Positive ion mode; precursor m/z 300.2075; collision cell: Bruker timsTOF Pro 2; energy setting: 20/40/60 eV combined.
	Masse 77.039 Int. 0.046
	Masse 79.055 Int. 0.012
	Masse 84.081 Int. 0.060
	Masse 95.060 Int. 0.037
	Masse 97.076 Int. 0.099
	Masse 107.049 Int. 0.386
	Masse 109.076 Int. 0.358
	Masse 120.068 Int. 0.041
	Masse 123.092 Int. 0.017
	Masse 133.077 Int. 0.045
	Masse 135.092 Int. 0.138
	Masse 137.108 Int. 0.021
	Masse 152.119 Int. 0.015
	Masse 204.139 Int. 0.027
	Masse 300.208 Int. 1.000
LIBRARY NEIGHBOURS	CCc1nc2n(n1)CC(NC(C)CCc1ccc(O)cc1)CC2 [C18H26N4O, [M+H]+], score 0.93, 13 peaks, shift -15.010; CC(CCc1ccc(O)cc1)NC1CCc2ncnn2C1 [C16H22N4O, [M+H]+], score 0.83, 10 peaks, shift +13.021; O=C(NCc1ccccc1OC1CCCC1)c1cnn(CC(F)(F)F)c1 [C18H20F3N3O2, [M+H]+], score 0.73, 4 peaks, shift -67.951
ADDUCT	[M+H]+
FORMULA	C18H25N3O
SMILES	Cc1cn2c(n1)CCC(NC(C)CCc1ccc(O)cc1)C2
